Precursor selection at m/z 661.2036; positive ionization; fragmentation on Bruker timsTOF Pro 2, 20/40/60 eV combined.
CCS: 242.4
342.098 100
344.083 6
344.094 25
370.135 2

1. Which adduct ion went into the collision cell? [2M+Na]+
2. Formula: C16H18ClN3O2
